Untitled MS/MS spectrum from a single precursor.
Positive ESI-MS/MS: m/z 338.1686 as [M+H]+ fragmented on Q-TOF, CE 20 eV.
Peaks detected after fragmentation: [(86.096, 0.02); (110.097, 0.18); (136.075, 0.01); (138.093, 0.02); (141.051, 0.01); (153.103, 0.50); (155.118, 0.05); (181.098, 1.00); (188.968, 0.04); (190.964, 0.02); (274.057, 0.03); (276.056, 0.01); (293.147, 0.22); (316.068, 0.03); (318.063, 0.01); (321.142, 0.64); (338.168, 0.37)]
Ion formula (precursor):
C17H22F2N3O2+
Which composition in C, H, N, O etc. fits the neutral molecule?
C17H21F2N3O2
Unsaturation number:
8
Enter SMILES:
NC(=O)C12CCCC1CN(C(=O)NC(c1ccccc1)C(F)F)C2
Identify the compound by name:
rac-(3aR,6aR)-N2-(2,2-difluoro-1-phenylethyl)-octahydrocyclopenta[c]pyrrole-2,3a-dicarboxamide
